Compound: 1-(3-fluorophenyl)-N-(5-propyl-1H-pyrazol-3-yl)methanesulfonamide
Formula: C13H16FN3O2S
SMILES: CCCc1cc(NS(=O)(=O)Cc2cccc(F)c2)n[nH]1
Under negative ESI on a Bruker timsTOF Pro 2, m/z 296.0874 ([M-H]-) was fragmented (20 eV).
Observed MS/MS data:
>30%: 123.0803	296.0873 [C13H15FN3O2S-]
5-30%: 109.0465 [C7H6F-]	173.0079 [C7H6FO2S-]	187.0422 [C6H9N3O2S-]	232.1250
CCS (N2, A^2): 166.5
